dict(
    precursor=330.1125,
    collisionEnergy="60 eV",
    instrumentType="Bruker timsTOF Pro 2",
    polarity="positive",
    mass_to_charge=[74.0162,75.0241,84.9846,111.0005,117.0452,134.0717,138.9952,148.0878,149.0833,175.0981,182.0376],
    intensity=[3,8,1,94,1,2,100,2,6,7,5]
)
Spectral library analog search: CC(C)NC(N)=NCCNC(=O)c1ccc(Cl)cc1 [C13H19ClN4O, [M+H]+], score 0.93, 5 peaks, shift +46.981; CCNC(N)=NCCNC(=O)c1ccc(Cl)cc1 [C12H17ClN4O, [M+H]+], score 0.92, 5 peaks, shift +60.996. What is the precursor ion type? [M+H]+. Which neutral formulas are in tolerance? C19H17F2NS (+0.7 ppm), C11H13F2N7O3 (+1.3 ppm), C9H15F4N7S (+2.0 ppm), C16H16ClN5O (+2.7 ppm); 62 CHNOPSFCl formulas within 10 ppm. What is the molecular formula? C16H16ClN5O. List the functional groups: amide, nitrile, benzene ring, aryl chloride. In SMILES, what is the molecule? Cc1nnc(NCCNC(=O)c2ccccc2Cl)c(C#N)c1C.
